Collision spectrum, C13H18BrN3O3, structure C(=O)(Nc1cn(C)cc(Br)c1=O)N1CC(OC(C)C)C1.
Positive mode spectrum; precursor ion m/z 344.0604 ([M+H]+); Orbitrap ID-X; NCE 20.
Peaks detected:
56.0492, 12 (C3H6N+)
116.1066, 94 (C6H14NO+)
228.9609, 100 (C7H6BrN2O2+)
